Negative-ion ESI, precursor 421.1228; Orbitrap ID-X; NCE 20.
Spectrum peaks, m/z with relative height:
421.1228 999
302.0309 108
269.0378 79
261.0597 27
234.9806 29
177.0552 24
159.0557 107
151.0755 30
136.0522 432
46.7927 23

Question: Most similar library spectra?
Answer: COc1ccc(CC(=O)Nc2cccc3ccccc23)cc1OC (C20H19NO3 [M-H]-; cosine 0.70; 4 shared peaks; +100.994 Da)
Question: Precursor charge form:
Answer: [M-H]-
Question: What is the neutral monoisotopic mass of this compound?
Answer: 422.1300
Question: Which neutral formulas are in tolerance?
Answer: C23H22N2O4S (+0.1 ppm), C13H26ClF2N4O5P (+0.8 ppm), C18H20ClF5N4 (+1.0 ppm), C20H29ClF2OS2 (-3.7 ppm); 114 CHNOPSFCl formulas within 5 ppm
Question: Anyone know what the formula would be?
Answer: C23H22N2O4S
Question: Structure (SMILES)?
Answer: COc1ccc(CC(=O)Nc2ccc3c(c2)N(C(=O)c2cccs2)CC3)cc1OC
